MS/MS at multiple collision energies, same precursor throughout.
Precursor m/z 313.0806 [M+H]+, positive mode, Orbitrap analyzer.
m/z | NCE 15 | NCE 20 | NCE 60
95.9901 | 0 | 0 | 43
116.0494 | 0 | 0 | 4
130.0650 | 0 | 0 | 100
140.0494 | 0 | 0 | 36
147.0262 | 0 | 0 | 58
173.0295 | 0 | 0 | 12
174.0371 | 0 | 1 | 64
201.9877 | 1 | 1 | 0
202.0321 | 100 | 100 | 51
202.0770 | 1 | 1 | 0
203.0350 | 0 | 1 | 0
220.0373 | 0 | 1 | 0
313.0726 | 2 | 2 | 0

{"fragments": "202.0321 C11H8NOS+; 174.0371 C10H8NS+; 173.0295 C10H7NS+; 95.9901 C4H2NS+", "formula": "C17H13FN2OS", "smiles": "c1(-c2ccccc2)cc(C(=O)Nc2ccc(F)cc2)c(N)s1", "name": "2-amino-N-(4-fluorophenyl)-5-phenylthiophene-3-carboxamide"}
